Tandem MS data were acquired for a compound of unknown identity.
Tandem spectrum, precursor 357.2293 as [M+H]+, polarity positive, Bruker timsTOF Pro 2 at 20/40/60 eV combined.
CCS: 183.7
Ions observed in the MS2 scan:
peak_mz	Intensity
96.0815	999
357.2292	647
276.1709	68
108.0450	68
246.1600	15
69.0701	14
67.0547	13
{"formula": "C20H28N4O2", "smiles": "Cn1cccc1C(=O)NCC1CC2(CC2)CN1C(=O)CN1CC2CC2C1"}
